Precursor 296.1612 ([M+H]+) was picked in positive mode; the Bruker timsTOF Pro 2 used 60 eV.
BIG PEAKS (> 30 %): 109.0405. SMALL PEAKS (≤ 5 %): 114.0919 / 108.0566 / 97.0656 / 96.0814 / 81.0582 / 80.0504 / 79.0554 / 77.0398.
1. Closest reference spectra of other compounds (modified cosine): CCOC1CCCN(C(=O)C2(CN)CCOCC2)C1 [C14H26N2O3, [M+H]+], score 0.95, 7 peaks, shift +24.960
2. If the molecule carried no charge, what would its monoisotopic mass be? 295.1532
3. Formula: C14H21N3O4
4. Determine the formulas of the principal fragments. 109.0405 C5H5N2O+, 96.0814 C6H10N+
5. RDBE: 6
6. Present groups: carboxylic acid; amide; pyrazole
7. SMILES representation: CCOC1CC(NC(=O)c2cc(C)[nH]n2)(C(=O)O)C1(C)C
